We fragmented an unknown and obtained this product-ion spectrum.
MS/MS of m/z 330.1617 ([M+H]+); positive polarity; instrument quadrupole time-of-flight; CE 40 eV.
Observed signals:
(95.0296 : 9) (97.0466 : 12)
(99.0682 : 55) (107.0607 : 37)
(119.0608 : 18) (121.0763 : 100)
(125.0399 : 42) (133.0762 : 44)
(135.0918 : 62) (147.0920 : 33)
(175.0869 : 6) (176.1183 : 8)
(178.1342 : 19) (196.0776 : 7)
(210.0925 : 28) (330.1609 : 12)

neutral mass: 329.1540
precursor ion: C18H21FN3O2+
fragments: 210.0925 C11H13FNO2+; 147.0920 C9H11N2+; 135.0918 C8H11N2+; 133.0762 C8H9N2+; 125.0399 C7H6FO+; 121.0763 C7H9N2+; 107.0607 C6H7N2+; 99.0682 C5H9NO+
formula: C18H20FN3O2
rdbe: 10
groups: amide, benzene ring, pyridine, aryl fluoride
smiles: O=C(COc1cccc(F)c1)N1CCCN(c2ccccn2)CC1
